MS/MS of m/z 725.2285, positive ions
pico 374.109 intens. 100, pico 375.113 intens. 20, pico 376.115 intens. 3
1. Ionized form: [2M+Na]+
2. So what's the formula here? C17H16F3N3O2
3. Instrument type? Bruker timsTOF Pro 2
4. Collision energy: 20 eV
5. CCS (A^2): 249.4
